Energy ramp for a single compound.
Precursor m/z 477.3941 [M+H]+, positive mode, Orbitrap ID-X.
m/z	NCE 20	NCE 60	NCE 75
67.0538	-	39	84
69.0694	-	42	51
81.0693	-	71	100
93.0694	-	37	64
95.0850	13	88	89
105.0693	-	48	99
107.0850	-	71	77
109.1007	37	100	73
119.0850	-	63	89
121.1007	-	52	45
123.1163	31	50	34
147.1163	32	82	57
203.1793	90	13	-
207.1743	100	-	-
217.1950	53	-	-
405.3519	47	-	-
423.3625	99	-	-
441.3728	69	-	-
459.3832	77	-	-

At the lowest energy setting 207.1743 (C14H23O+) is the base peak; at the highest, 81.0693 (C6H9+) is.
{"formula": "C30H52O4", "np_class": "Terpenoids > Triterpenoids", "name": "Protopanaxatriol", "smiles": "CC(C)=CCCC(C)(O)C1CCC2(C)C1C(O)CC1C3(C)CCC(O)C(C)(C)C3C(O)CC12C", "main_genus": "Panax"}
